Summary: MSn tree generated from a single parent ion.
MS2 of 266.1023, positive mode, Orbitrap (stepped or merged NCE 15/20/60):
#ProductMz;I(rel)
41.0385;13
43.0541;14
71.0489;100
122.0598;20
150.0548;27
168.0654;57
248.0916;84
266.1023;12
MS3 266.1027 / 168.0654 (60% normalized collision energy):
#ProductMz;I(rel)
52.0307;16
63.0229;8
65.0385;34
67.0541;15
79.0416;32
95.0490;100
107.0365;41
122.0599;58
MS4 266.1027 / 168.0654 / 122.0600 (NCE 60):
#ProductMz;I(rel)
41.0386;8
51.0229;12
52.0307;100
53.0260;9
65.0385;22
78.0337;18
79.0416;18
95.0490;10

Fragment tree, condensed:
C13H16NO5+, minus C5H6O2 gives C8H10NO3+, minus CH2O2 gives C7H8NO+
1. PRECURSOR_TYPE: [M+H]+
2. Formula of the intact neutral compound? C13H15NO5
3. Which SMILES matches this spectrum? COc1ccc(NC(=O)C2CCCO2)c(C(=O)O)c1
4. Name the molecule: 5-methoxy-2-[(2S)-oxolane-2-amido]benzoic acid
